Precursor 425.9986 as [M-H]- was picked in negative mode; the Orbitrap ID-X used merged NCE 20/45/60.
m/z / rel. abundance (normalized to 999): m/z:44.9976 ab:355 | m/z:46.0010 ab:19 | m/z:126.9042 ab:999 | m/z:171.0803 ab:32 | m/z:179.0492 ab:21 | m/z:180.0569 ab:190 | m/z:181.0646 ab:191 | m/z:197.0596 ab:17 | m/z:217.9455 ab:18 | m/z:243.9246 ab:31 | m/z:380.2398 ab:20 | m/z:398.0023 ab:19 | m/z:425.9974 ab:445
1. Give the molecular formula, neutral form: C20H14INO2
2. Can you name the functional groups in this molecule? lactam, alcohol, benzene ring
3. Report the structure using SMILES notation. O=C1c2ccccc2C(O)(c2ccccc2)N1c1ccc(I)cc1
